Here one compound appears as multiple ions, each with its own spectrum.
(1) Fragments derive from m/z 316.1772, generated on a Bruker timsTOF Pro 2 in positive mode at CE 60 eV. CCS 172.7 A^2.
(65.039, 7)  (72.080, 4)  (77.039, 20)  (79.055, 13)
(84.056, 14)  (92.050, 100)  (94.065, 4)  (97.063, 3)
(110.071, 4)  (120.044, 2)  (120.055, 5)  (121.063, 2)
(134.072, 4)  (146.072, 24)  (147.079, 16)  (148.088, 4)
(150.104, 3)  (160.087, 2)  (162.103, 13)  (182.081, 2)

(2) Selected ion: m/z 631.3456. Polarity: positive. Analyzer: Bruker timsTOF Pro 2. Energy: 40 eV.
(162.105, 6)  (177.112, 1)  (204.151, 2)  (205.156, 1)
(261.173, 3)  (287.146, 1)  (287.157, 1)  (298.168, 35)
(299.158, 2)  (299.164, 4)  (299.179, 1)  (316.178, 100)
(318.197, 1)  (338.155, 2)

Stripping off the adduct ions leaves 315.1699 from 316.1772 as [M+H]+, 315.1692 from 631.3456 as [2M+H]+.
Q: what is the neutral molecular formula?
C16H21N5O2
Note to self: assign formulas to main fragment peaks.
from the [M+H]+ precursor, 146.072 C8H8N3+, 92.050 C6H6N+, 84.056 C3H6N3+, 79.055 C6H7+, 77.039 C6H5+
Deduced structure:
Cc1cccnc1C(=O)NCC1CC(c2nncn2C)CC1O
